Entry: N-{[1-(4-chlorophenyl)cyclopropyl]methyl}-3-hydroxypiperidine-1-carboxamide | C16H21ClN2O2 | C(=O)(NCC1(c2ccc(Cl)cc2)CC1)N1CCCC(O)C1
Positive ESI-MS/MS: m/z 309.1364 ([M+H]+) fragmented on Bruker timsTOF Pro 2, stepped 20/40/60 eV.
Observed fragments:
"m/z","相対強度","帰属"
"84.0808","100","C5H10N+"
"102.0915","38","C5H12NO+"
"125.0157","8","C7H6Cl+"
"128.0708","86","C6H10NO2+"
"130.0775","8","C10H10+"
"182.0738","36","C10H13ClN+"
"309.1364","35","C16H22ClN2O2+"
CCS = 167.8
